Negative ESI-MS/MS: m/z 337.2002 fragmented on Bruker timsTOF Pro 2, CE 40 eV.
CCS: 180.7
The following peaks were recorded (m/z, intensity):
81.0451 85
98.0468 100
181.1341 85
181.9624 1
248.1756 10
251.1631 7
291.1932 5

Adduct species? [M+HCOO]-. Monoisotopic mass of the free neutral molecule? 292.2012. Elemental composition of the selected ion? C15H25N6O3-. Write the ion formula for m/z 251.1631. C11H19N6O-. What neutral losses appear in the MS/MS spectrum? CH2O2 (formic acid from the adduct) to 291.1932. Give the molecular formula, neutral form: C14H24N6O. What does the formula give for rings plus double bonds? 6. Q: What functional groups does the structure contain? urea. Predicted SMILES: CCC1(CNC(=O)NCc2nnnn2C2CC2)CCCC1.
